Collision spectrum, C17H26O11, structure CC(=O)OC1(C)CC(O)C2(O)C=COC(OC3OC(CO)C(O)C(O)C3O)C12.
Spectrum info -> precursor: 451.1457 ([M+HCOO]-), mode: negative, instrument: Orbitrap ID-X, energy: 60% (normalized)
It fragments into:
MAJOR: m/z 59.013 71.014
MODERATE: m/z 44.998 83.050 85.029 89.024 99.009 101.024 113.024 119.050 121.029 122.037 137.061 139.040 165.056
MINOR: m/z 93.034 95.014 95.050 123.045 135.045
